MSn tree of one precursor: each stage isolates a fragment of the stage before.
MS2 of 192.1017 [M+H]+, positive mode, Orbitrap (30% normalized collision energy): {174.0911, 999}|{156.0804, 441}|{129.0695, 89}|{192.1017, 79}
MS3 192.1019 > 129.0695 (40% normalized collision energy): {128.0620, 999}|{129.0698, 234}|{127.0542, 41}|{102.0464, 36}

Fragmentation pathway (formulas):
C11H14NO2+ -(CH5NO2)-> C10H9+
- So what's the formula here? C11H13NO2
- Give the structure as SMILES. O=C(O)c1ccccc1N1CCCC1
